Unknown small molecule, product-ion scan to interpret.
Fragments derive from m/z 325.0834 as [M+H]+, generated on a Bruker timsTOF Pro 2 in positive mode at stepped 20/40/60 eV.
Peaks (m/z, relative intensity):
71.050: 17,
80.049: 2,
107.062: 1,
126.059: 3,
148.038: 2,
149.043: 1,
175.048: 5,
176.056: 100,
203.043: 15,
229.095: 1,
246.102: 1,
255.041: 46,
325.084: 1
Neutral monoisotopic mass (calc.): 324.0755
Elemental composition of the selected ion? C12H16F3N2O3S+
Peak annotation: 255.041 C8H10F3N2O2S+; 203.043 C8H6F3N2O+; 175.048 C7H6F3N2+; 71.050 C4H7O+
Deduce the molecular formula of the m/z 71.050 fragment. C4H7O+
Mass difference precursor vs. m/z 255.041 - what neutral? C4H6O
What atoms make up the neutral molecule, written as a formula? C12H15F3N2O3S
RDB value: 5
Functional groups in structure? amide, aniline nitrogen, sulfonamide, benzene ring, trifluoromethyl
Structure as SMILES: CC(C)C(=O)Nc1cc(C(F)(F)F)ccc1NS(C)(=O)=O
Chemical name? N-[2-methanesulfonamido-5-(trifluoromethyl)phenyl]-2-methylpropanamide
